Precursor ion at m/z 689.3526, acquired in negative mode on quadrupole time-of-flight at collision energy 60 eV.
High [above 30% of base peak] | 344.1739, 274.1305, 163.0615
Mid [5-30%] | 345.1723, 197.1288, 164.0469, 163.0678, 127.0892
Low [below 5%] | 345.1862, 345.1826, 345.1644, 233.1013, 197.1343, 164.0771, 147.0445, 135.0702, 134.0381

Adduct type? [2M-H]-. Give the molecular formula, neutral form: C17H23N5O3. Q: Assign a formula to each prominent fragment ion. 344.1739 C17H22N5O3-, 274.1305 C13H16N5O2-, 127.0892 C6H11N2O-. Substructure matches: amide, piperidine, furan. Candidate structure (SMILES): CCCC(=O)N1CCCCC1C(=O)NCc1nc(-c2ccco2)n[nH]1.
